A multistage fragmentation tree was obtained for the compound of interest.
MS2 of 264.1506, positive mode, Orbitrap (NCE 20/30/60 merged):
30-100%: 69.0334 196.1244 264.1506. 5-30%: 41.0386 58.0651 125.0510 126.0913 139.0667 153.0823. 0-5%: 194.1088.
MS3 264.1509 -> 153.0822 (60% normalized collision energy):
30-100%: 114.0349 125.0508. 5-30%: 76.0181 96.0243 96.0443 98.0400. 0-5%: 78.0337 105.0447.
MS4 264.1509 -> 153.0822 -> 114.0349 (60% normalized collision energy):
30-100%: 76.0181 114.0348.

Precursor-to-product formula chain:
C14H19FN3O+ -(C6H9NO)-> C8H10FN2+
- What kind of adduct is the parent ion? [M+H]+
- Top-ranked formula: C14H18FN3O
- Resolved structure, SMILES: O=C(C1CC1)N1CCCN(c2cccc(F)n2)CC1
